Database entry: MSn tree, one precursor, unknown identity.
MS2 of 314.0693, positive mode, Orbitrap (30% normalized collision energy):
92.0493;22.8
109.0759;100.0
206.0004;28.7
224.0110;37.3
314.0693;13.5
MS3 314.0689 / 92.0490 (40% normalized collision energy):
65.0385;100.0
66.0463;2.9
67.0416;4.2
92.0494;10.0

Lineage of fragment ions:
C16H13ClN3O2+, minus C10H7ClN2O2 gives C6H6N+
Which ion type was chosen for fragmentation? [M+H]+. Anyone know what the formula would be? C16H12ClN3O2. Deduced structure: O=C(NCc1cccnc1)c1c[nH]c2ccc(Cl)cc2c1=O.
